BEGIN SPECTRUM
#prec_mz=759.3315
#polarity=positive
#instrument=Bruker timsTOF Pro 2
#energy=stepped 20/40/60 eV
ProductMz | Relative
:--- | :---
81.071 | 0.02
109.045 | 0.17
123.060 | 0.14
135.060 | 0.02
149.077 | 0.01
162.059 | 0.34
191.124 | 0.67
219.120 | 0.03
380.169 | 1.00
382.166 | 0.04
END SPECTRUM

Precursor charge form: [2M+H]+. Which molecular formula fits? C20H26FNO3S. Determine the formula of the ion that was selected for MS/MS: C40H53F2N2O6S2+. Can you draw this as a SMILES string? O=C(N1CC2CCS(=O)(=O)C2C1)C1(Cc2cccc(F)c2)CCCCC1.
